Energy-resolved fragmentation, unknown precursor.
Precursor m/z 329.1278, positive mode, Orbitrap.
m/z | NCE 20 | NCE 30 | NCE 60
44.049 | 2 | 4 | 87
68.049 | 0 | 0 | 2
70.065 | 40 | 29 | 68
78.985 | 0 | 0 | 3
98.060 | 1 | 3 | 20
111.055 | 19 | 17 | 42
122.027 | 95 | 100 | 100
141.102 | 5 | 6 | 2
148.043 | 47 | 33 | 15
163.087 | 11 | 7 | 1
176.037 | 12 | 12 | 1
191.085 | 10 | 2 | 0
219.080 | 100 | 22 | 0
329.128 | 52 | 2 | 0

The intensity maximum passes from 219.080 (C8H15N2O3S+) at low energy to 122.027 (C3H8NO2S+) at high energy.
Q: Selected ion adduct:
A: [M+H]+
Q: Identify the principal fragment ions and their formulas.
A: 219.080 C8H15N2O3S+; 191.085 C7H15N2O2S+; 176.037 C6H10NO3S+; 163.087 C9H11N2O+; 122.027 C3H8NO2S+; 111.055 C5H7N2O+; 98.060 C5H8NO+; 70.065 C4H8N+
Q: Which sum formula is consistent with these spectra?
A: C13H20N4O4S
Q: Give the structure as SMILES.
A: N1(C(=O)CN(C)S(C)(=O)=O)CCC(Oc2ccc(C)nn2)C1
